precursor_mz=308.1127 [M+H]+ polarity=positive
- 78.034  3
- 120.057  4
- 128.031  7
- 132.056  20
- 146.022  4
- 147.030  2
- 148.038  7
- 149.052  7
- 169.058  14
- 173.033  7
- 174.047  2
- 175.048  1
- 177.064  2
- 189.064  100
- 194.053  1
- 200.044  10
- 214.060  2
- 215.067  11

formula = C14H12F3N5
precursor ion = C14H13F3N5+
smiles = FC(F)(F)c1cccnc1N(C)Cc1nnc2ccccn12
instrument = Bruker timsTOF Pro 2
collision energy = 40 eV
ccs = 160.4
